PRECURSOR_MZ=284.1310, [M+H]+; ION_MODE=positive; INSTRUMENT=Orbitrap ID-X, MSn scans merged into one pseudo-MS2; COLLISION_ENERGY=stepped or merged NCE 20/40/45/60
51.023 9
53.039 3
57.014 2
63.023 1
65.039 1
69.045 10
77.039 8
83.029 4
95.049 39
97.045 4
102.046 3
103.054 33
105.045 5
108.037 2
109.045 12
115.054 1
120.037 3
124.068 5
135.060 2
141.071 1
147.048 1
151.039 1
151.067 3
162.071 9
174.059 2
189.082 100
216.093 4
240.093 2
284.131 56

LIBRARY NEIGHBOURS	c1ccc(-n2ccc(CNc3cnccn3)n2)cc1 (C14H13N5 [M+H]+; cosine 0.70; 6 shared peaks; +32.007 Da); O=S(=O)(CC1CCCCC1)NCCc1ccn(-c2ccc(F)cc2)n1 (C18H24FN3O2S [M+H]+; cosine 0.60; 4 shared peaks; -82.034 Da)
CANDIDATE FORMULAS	C9H22ClN5OS (+1.3 ppm), C15H14FN5 (+1.4 ppm), C14H21NO3S (-1.7 ppm), C8H22N5O2PS (+1.9 ppm), C12H15F2N5O (-2.6 ppm); 9 CHNOPSFCl formulas within 5 ppm
FORMULA	C15H14FN5
SMILES	CCc1cc(Nc2cc(-n3ccnc3)ncn2)ccc1F
